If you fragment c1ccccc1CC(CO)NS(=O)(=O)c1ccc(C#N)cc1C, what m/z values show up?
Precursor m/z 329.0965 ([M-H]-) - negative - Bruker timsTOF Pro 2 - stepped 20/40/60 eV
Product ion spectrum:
m/z 116.051 intensidad 0.42 | m/z 131.062 intensidad 0.34 | m/z 132.046 intensidad 0.62 | m/z 141.046 intensidad 0.02 | m/z 155.061 intensidad 0.02 | m/z 180.013 intensidad 0.20 | m/z 195.023 intensidad 0.31 | m/z 237.035 intensidad 0.03 | m/z 329.097 intensidad 1.00
